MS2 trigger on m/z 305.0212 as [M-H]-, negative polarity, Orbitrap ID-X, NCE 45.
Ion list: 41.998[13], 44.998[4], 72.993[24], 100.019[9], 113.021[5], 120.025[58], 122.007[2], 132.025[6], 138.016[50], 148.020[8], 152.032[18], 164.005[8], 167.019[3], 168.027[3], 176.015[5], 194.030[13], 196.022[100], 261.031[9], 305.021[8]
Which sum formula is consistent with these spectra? C14H8F2N2O2S. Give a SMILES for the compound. O=C(Nc1cc(-c2ccsc2)no1)c1ccc(F)c(F)c1.
